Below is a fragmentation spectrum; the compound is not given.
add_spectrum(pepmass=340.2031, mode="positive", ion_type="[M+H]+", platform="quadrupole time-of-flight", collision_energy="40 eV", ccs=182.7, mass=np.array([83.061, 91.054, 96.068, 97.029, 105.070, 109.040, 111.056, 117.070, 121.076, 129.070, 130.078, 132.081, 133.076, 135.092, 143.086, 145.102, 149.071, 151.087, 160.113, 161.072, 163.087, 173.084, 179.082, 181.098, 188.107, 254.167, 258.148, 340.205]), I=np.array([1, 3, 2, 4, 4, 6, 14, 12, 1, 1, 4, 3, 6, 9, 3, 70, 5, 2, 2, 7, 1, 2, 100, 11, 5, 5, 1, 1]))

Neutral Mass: 339.1947
Formula: C20H25N3O2
Smiles: Cn1ccnc1C1OCCC1C(=O)N1Cc2ccccc2C(C)(C)C1
